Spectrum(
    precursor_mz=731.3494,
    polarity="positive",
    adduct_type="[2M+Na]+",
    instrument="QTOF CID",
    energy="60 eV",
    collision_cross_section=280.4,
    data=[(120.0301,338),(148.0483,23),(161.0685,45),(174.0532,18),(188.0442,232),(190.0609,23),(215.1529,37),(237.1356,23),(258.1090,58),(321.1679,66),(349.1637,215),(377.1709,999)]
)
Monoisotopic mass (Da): 354.1804. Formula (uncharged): C18H22N6O2. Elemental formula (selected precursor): C36H44N12NaO4+. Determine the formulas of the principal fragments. 120.0301 C4H2N5+. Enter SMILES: Cc1nc(Cn2cc(C(=O)NCC(C)(C)Cc3ccccc3)nn2)no1.
